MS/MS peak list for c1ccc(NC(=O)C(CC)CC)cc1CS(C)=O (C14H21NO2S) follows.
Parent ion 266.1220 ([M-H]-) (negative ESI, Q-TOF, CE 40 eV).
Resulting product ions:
mz:105.059 ab:33 [C7H7N-] / mz:132.045 ab:100 [C8H6NO-] / mz:203.132 ab:77 [C13H17NO-]
CCS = 167.9
